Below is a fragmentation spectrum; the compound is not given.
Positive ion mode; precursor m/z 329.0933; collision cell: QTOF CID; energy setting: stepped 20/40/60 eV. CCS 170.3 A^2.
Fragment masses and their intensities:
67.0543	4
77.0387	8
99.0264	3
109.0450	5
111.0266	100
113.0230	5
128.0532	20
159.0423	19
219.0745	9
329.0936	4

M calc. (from [M+H]+): 329.0933 - 1.0073 = 328.0860 Da
Elemental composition C15H15F3N2OS (+0.9 ppm, RDBE 8), picked from 84 formulas within 10 ppm.
Identify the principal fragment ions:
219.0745 C9H10F3N2O+, loss of C6H6S
159.0423 C8H6F3+, loss of C7H10N2OS
128.0532 C6H10NS+, loss of C9H6F3NO
111.0266 C6H7S+, loss of C9H9F3N2O
109.0450 C7H6F+, loss of C8H10F2N2OS
99.0264 C5H7S+, loss of C10H9F3N2O
77.0387 C6H5+, loss of C9H11F3N2OS; phenyl
The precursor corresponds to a C15H15F3N2OS species with structure C(NC(=O)NCCc1cccs1)c1ccc(C(F)(F)F)cc1.
